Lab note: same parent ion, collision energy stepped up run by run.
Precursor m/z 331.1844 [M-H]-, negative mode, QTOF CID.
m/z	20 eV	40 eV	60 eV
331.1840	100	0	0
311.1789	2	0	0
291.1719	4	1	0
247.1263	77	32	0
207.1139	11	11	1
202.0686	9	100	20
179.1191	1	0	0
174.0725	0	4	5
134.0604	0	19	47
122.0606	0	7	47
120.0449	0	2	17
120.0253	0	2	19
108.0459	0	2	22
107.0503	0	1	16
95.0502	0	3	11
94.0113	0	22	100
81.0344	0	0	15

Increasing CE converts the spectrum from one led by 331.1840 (C16H25F2N2O3-) to one led by 94.0113 (C2H2F2NO-).
Fragments: 247.1263 C11H17F2N2O2-, 207.1139 C11H15N2O2-, 202.0686 C9H10F2NO2-, 134.0604 C8H8NO-, 122.0606 C7H8NO-, 108.0459 C6H6NO-, 107.0503 C7H7O-, 95.0502 C6H7O-
Formula: C16H26F2N2O3
Smiles: CN(C)C(=O)C1CCCC(NC(=O)C(F)(F)C2(O)CCCC2)C1
